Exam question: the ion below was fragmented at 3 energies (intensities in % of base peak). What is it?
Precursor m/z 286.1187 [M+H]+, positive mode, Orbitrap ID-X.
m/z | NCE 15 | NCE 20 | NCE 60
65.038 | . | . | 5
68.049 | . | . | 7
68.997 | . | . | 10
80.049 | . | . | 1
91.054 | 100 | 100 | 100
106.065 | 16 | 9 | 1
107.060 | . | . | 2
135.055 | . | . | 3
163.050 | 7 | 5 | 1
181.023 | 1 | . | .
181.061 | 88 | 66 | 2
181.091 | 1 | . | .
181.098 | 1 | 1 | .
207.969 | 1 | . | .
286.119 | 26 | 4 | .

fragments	106.065 C7H8N+; 91.054 C7H7+
formula	C15H15N3O3
smiles	O=C(NOCc1ccccc1)c1cnc(C2CC2)[nH]c1=O
